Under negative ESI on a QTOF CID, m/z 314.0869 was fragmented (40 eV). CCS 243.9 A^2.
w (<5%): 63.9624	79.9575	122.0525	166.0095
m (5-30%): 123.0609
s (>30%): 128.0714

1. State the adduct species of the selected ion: [M-H]-
2. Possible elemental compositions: C14H18FNO4S (+0.4 ppm), C10H17N7OS2 (+1.8 ppm), C11H18N5O2PS (+7.3 ppm); 45 CHNOPSFCl formulas within 10 ppm
3. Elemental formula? C14H18FNO4S
4. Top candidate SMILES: Cc1ccc(CS(=O)(=O)N2CCCCC2C(=O)O)c(F)c1
